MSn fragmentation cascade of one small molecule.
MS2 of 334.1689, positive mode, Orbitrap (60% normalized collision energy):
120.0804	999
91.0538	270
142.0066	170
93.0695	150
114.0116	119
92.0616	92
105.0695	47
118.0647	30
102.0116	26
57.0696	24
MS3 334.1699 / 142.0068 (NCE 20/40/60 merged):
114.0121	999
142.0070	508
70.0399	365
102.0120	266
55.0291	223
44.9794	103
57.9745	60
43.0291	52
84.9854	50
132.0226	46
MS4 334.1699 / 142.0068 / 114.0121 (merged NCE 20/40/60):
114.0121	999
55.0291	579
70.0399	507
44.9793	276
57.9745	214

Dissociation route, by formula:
C16H24N5OS+, minus C12H20N2 gives C4H4N3OS+, minus CO gives C3H4N3S+
Adduct	[M+H]+
Formula	C16H23N5OS
Smiles	Cc1ccc(CNn2cnnc2SCC(=O)NC(C)(C)C)cc1
